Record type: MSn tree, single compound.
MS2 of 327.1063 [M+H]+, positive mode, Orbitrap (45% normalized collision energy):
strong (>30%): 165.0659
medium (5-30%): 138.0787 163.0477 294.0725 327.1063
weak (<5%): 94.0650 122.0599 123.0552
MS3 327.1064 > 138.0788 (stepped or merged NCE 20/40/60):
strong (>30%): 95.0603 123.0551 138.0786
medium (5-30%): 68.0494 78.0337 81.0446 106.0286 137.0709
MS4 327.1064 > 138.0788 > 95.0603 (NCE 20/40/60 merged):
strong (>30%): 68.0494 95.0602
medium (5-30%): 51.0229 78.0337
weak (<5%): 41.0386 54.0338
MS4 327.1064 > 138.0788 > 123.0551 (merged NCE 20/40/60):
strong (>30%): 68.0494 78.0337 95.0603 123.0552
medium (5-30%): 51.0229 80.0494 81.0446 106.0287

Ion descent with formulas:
C14H14F3N4O2+ -(C7H4F3N2O)-> C7H10N2O+ -(C2H3O)-> C5H7N2+
C14H14F3N4O2+ -(C7H4F3N2O)-> C7H10N2O+ -(CH3)-> C6H7N2O+
FORMULA: C14H13F3N4O2
SMILES: COc1cc(CNC(=O)c2cc(C(F)(F)F)nc(C)n2)ccn1
